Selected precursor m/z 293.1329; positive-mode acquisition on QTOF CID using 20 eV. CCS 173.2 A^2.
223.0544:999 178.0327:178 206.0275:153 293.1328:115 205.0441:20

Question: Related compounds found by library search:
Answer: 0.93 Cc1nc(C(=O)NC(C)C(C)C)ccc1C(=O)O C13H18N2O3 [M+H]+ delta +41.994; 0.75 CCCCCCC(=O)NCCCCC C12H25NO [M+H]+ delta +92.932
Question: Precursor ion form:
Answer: [M+H]+
Question: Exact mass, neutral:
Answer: 292.1245
Question: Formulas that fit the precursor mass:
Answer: C12H21FN2O3S (-0.2 ppm), C20H17FO (-2.5 ppm), C15H20N2O2S (+3.7 ppm), C14H22ClFO3 (+5.0 ppm), C8H17FN8OS (+9.0 ppm); 30 CHNOPSFCl formulas within 10 ppm
Question: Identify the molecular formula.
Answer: C15H20N2O2S
Question: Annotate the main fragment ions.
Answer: 223.0544 C10H11N2O2S+, 206.0275 C10H8NO2S+, 178.0327 C9H8NOS+
Question: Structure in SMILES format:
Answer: C(=O)(Cc1nc(-c2ccsc2)oc1C)NC(C)(C)CC
